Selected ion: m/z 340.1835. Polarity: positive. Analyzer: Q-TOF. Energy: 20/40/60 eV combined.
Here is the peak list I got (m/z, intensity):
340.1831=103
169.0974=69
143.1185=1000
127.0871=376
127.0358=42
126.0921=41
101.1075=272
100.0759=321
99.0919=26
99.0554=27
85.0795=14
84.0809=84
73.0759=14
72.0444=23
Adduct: [M+H]+
Formula: C17H23F2N3O2
Groups: amide, urea, benzene ring, aryl fluoride
Smiles: CC(=O)N1CCCN(C(=O)NCC(C)c2ccc(F)c(F)c2)CC1
